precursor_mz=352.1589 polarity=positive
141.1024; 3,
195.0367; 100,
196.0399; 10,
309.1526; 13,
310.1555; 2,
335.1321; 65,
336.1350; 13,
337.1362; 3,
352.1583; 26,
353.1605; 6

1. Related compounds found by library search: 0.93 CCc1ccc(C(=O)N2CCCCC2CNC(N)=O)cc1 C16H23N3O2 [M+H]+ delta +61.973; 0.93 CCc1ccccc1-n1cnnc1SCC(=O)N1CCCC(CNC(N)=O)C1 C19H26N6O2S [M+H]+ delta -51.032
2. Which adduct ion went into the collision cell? [M+H]+
3. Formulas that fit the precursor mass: C16H19F2N5O2 (+2.7 ppm), C12H24F3NO7 (+3.2 ppm), C10H21F4N5O4 (-3.8 ppm), C16H28ClFNO2P (-4.0 ppm); 51 CHNOPSFCl formulas within 10 ppm
4. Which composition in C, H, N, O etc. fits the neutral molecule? C16H19F2N5O2
5. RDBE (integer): 9
6. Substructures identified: amide, urea, benzene ring, piperidine, imidazole
7. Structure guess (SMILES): NC(=O)N1CCCC(CNC(=O)c2ccc3[nH]c(C(F)F)nc3c2)C1
8. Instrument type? Bruker timsTOF Pro 2
9. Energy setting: 20 eV
10. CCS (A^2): 185.4
